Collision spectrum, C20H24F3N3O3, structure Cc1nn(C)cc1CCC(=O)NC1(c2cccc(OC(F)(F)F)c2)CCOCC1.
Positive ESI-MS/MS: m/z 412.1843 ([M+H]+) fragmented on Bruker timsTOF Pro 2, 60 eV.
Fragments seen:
Intense (over 30%): 109.0767 175.0370 [C8H6F3O+]
Moderate (5 to 30%): 103.0549 109.0454 115.0550 127.0549 128.0625 129.0704 [C10H9+] 141.0706 149.0767 187.0371 [C9H6F3O+] 215.0683 [C11H10F3O+]
CCS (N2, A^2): 187.7
